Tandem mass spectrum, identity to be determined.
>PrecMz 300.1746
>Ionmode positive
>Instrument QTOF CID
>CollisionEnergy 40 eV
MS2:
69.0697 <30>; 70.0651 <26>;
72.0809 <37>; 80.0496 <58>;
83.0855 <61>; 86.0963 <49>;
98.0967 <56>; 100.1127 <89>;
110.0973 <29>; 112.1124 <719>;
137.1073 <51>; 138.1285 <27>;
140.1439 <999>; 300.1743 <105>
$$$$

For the [M+H]+ case the neutral comes to 300.1746 - 1.0073 = 299.1673 Da.
10 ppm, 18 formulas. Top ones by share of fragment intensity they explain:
C12H19F2N7 +1.1 ppm, 100%
C14H25N3O2S +1.9 ppm, 100%
C14H22FN3O3 +9.4 ppm, 100%
Both C14H25N3O2S and C12H19F2N7 account for the product ions equally. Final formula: C14H25N3O2S (+1.9 ppm, RDBE 4).
Fragment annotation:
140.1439 C9H18N+, loss of C5H8N2O2S
137.1073 C8H13N2+, loss of C6H13NO2S
112.1124 C7H14N+, loss of C7H12N2O2S
100.1127 C6H14N+, loss of C8H12N2O2S
98.0967 C6H12N+, loss of C8H14N2O2S
83.0855 C6H11+, loss of C8H15N3O2S
80.0496 C5H6N+, loss of C9H20N2O2S
Annotated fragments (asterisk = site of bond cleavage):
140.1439 *C(C)CN1CCCC(C)C1
112.1124 *CN1CCCC(C)C1
100.1127 *N1CCCC(C)C1
98.0967 *N1CCCC(C)C1
Confirmed: C1CC(C)CN(CC(C)NS(=O)(=O)CC2(C#N)CC2)C1 (C14H25N3O2S).
